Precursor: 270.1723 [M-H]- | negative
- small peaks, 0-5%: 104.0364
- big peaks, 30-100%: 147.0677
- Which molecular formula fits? C15H21N5
- SMILES: CCc1nnc2ccc(NCCC3=CCCCC3)nn12
- Which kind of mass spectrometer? Bruker timsTOF Pro 2
- Which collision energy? 40 eV
- CCS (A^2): 194.1
